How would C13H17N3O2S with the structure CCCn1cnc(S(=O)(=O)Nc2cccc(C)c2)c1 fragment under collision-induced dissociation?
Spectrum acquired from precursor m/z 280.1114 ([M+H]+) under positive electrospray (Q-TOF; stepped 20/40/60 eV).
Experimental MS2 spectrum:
ABUNDANT: 107.073 [C7H9N+]; 106.065 [C7H8N+]
LESS ABUNDANT: 111.092 [C6H11N2+]; 280.112 [C13H18N3O2S+]; 173.039 [C6H9N2O2S+]
LOW ABUNDANCE: 170.027 [C7H8NO2S+]; 79.054 [C6H7+]
